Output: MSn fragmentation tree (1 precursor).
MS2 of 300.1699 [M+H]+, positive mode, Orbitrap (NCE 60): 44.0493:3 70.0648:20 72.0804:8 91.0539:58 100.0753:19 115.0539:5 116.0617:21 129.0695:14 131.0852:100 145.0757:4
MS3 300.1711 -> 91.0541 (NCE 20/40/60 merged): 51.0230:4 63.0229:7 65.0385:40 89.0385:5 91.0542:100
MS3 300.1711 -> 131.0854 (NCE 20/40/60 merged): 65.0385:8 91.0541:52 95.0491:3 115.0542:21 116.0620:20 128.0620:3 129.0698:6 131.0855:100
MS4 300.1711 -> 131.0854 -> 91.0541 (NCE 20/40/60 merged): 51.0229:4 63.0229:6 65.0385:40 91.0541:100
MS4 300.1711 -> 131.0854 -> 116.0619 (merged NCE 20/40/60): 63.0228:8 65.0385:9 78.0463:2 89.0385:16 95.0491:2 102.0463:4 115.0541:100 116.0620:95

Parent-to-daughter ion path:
C17H22N3O2+ -(C10H15N3O2)-> C7H7+
C17H22N3O2+ -(C7H11N3O2)-> C10H11+ -(C3H4)-> C7H7+
C17H22N3O2+ -(C7H11N3O2)-> C10H11+ -(CH3)-> C9H8+
So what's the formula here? C17H21N3O2
Top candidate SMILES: CN1CCOC(c2nc(Cc3ccc4c(c3)CCC4)no2)C1
